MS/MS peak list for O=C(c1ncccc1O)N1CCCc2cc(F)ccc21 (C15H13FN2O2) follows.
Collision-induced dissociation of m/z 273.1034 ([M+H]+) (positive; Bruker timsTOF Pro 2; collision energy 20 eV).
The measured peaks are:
SMALL (<5%): m/z 124.056 [C7H7FN+]
MEDIUM (5-30%): m/z 94.029
LARGE (>30%): m/z 122.024 [C6H4NO2+] 152.088 [C9H11FN+] 273.104 [C15H14FN2O2+]
Ion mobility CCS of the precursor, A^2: 157.3
